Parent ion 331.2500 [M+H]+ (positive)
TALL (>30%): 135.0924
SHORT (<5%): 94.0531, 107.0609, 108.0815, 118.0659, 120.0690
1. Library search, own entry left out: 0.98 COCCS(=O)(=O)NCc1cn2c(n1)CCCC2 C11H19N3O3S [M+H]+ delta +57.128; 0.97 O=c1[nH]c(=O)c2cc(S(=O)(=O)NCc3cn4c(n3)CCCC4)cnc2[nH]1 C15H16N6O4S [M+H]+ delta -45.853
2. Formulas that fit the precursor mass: C19H30N4O (+2.3 ppm), C19H38S2 (+3.7 ppm), C18H34O5 (+6.4 ppm); 10 CHNOPSFCl formulas within 10 ppm
3. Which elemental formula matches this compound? C19H30N4O
4. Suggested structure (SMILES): C1(CN(C(=O)NCc2cn3c(n2)CCCC3)C2CCCCC2)CC1
5. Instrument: Bruker timsTOF Pro 2
6. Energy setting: 60 eV
7. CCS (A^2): 189.6
